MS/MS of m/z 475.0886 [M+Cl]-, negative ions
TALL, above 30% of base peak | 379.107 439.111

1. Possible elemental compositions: C18H24N4O5S2 (+0.9 ppm), C16H31Cl2FO6S (-2.4 ppm), C15H22F2N4O7S (+3.3 ppm), C16H21N6O7P (-3.9 ppm); 149 CHNOPSFCl formulas within 5 ppm
2. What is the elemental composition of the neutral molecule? C18H24N4O5S2
3. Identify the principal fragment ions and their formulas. 439.111 C18H23N4O5S2-
4. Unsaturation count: 9
5. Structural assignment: N(C(=O)c1cn(CC)nc1S(=O)(=O)N1CCSCC1)c1cc(OC)cc(OC)c1
6. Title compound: N-(3,5-DIMETHOXYPHENYL)-1-ETHYL-3-(THIOMORPHOLINE-4-SULFONYL)-1H-PYRAZOLE-4-CARBOXAMIDE
7. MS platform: Orbitrap ID-X
8. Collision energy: NCE 20%
